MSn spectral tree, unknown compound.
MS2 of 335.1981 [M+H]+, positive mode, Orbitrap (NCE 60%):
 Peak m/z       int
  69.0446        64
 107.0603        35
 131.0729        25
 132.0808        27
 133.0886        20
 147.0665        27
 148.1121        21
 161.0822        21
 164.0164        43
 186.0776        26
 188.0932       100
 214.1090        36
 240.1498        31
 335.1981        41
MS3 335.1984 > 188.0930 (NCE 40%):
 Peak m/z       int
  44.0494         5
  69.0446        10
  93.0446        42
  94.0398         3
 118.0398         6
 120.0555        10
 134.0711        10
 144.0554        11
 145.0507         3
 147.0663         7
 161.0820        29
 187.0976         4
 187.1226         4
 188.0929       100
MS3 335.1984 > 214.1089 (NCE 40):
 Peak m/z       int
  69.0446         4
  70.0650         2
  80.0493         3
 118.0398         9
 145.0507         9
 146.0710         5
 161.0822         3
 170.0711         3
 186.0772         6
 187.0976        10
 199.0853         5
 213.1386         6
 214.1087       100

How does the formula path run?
C19H23N6+ -(C10H13N)-> C9H10N5+
C19H23N6+ -(C8H11N)-> C11H12N5+
What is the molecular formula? C19H22N6. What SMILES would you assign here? Cc1ccc(C)c(N2CCN(c3cc(-n4ccnc4)ncn3)CC2)c1.
